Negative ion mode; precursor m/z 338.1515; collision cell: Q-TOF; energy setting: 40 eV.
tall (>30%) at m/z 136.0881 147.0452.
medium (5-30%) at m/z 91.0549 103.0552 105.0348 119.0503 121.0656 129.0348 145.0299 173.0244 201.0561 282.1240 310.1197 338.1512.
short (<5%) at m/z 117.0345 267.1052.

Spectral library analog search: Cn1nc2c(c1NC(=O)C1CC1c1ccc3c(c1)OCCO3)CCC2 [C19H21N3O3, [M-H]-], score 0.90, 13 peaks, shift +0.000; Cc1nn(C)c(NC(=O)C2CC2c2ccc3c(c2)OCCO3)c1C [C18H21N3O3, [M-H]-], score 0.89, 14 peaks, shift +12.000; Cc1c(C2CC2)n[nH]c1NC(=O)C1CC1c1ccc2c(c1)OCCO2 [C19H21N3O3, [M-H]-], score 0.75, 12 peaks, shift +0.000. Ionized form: [M-H]-. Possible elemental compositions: C19H21N3O3 (+1.4 ppm), C17H23F2N3S (+2.1 ppm), C13H23F2N3O5 (-5.3 ppm), C14H30ClN3S2 (+5.3 ppm); 46 CHNOPSFCl formulas within 10 ppm. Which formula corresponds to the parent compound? C19H21N3O3. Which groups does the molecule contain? amide; benzene ring; pyrimidine. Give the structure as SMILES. CC(C)c1ncc(NC(=O)C2CC2c2ccc3c(c2)OCCO3)cn1.
